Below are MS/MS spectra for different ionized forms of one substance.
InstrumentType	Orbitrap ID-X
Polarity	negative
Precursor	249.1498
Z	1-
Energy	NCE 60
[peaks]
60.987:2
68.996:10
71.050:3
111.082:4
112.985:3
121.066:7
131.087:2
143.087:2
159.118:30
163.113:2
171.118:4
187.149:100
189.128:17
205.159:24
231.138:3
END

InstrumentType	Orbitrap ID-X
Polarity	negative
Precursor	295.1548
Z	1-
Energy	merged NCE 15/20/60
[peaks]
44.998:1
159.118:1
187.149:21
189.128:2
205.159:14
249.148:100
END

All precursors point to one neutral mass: 250.1571 from 249.1498 as [M-H]-, 250.1566 from 295.1548 as [M+HCOO]-.
Elemental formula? C15H22O3. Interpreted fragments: from the [M-H]- precursor, 205.159 C14H21O-, 189.128 C13H17O-, 187.149 C14H19-, 159.118 C12H15-, 121.066 C8H9O-. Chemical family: Sesquiterpenoids. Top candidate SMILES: CC1CCC2C(C(=O)O)=CC3(O)CC(C)(C)CC123.
